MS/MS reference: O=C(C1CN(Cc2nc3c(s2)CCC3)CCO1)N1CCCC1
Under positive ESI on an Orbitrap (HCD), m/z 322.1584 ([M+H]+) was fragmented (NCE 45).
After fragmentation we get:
strong (>30%): 138.0370 [C7H8NS+]
medium (5-30%): 185.1284 [C9H17N2O2+] 197.1284 [C10H17N2O2+]
weak (<5%): 72.0807 [C4H10N+] 84.0807 [C5H10N+] 86.0599 [C4H8NO+] 100.0757 [C5H10NO+] 126.0912 [C7H12NO+]
